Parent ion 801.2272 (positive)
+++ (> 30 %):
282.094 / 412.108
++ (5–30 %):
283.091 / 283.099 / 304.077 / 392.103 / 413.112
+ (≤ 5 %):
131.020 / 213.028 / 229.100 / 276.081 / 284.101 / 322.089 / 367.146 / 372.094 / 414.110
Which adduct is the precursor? [2M+Na]+. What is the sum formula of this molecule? C19H17F2N3O4. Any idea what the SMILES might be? O=C(CCc1nc(-c2ccco2)no1)N1CCCc2cc(OC(F)F)ccc21. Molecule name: 1-[6-(difluoromethoxy)-1,2,3,4-tetrahydroquinolin-1-yl]-3-[3-(furan-2-yl)-1,2,4-oxadiazol-5-yl]propan-1-one. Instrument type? Bruker timsTOF Pro 2. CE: 60 eV. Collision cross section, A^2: 249.3.
